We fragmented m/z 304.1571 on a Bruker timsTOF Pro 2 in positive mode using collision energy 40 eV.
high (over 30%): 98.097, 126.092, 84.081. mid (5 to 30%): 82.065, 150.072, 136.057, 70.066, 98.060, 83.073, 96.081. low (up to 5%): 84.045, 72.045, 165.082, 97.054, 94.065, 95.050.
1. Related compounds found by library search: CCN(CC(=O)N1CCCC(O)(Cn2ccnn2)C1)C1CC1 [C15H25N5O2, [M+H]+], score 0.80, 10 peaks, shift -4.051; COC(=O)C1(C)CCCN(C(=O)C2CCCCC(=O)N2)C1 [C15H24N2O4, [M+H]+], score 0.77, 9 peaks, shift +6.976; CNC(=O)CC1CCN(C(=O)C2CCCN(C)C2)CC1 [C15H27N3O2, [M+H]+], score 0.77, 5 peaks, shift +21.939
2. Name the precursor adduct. [M+H]+
3. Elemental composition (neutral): C15H18FN5O
4. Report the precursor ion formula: C15H19FN5O+
5. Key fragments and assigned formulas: 126.092 C7H12NO+; 98.097 C6H12N+; 84.081 C5H10N+; 82.065 C5H8N+; 70.066 C4H8N+
6. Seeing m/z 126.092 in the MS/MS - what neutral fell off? C8H7FN4
7. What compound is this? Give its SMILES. Cc1cc(-c2nnn(CC(=O)N(C)CC3CC3)n2)ccc1F
8. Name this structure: N-(cyclopropylmethyl)-2-[5-(4-fluoro-3-methylphenyl)-2H-1,2,3,4-tetrazol-2-yl]-N-methylacetamide
